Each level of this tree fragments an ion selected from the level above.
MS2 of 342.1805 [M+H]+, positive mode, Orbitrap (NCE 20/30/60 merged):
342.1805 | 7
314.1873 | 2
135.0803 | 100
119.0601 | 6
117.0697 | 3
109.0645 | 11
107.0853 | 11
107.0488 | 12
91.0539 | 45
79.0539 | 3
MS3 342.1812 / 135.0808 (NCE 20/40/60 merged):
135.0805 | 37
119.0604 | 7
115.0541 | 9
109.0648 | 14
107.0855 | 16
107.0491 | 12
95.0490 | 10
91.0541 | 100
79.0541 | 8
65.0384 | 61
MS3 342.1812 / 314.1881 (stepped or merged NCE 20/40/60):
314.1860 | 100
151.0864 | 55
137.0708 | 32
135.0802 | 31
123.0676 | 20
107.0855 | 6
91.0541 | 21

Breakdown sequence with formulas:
C19H24N3O3+, minus C10H13N3O2 gives C9H11O+
C19H24N3O3+, minus CO gives C18H24N3O2+
1. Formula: C19H23N3O3
2. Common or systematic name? 4-[(2-Ethoxyphenyl)methyl]-1-(2-methoxypyridin-4-yl)piperazin-2-one
3. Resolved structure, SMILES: CCOc1ccccc1CN1CCN(c2ccnc(OC)c2)C(=O)C1
